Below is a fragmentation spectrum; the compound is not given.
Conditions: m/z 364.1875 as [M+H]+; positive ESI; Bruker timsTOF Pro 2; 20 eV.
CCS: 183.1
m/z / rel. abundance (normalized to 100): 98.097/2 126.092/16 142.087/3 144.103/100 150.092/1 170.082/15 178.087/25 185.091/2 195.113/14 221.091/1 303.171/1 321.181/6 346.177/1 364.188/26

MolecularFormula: C18H25N3O5
Elucidated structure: C(=O)(NCc1cccc(NC(=O)COC)c1)N1CCC(C(=O)O)C(C)C1
